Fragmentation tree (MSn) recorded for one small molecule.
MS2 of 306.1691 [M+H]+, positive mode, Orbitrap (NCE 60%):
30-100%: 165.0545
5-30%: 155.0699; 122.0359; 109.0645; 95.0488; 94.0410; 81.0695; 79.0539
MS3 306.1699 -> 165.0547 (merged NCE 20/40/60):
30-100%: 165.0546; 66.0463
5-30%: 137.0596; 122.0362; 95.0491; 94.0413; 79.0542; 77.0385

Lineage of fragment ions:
C17H24NO4+ -(C8H15NO)-> C9H9O3+
Suggest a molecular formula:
C17H23NO4
Write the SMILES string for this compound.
COc1ccc(C(=O)N2CCOC3CCCCC32)cc1OC
